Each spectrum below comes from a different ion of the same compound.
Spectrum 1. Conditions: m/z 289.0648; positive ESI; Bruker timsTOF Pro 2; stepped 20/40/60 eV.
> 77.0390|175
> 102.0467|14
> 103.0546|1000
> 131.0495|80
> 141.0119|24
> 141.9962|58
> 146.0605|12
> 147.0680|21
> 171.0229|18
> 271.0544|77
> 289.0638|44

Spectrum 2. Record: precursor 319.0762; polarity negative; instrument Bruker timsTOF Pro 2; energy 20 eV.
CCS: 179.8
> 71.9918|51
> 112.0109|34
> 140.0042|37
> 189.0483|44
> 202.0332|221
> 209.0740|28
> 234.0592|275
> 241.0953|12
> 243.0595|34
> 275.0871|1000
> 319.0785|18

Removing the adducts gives 320.0837 from 289.0648 as [M+H-CH3OH]+, 320.0835 from 319.0762 as [M-H]-.
- Anyone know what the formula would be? C15H16N2O4S
- Fragment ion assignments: from the [M-H]- precursor, 275.0871 C14H15N2O2S-, 243.0595 C13H11N2OS-, 112.0109 C4H4N2S-
- Identify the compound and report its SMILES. COC(C)(C(=O)NCc1nc(C(=O)O)cs1)c1ccccc1
